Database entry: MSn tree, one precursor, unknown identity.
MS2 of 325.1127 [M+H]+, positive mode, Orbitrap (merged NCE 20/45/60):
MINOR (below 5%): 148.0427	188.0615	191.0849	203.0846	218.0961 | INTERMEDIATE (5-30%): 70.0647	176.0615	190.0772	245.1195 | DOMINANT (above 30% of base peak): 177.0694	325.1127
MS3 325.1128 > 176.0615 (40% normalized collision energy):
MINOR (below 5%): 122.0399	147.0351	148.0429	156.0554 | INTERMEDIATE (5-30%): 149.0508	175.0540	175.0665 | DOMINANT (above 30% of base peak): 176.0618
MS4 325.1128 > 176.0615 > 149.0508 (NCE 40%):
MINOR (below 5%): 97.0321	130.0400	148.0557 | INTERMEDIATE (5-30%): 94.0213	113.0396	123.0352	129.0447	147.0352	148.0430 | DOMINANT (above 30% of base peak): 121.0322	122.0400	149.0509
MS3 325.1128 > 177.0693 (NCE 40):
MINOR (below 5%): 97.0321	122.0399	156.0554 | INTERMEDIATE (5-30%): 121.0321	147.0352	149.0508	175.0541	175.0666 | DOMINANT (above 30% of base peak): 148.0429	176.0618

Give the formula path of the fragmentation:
C14H18FN4O2S+ -(C5H11NO2S)-> C9H7FN3+ -(CHN)-> C8H6FN2+
C14H18FN4O2S+ -(C8H5FN2)-> C6H13N2O2S+
Formula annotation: C14H17FN4O2S. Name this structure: N-[1-(6-fluoroquinazolin-4-yl)pyrrolidin-3-yl]-N-methylmethanesulfonamide. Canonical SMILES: CN(C1CCN(c2ncnc3ccc(F)cc23)C1)S(C)(=O)=O.
